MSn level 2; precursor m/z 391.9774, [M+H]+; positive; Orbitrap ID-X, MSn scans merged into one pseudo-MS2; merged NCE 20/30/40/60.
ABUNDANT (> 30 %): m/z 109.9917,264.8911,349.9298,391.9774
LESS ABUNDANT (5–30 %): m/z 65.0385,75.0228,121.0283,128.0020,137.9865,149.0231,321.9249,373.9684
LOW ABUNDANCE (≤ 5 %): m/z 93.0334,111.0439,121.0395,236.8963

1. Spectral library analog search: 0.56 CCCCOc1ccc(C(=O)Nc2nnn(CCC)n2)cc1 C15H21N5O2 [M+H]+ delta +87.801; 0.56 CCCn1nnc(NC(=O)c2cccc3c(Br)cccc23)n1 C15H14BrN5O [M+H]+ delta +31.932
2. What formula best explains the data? C11H11ClIN5O
3. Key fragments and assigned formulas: 349.9298 C8H6ClIN5O+; 264.8911 C7H3ClIO+; 137.9865 C7H3ClO+; 109.9917 C6H3Cl+; 75.0228 C6H3+
4. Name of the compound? 2-chloro-5-iodo-N-(2-propyl-2H-tetrazol-5-yl)benzamide
5. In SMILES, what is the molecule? CCCn1nnc(NC(=O)c2cc(I)ccc2Cl)n1
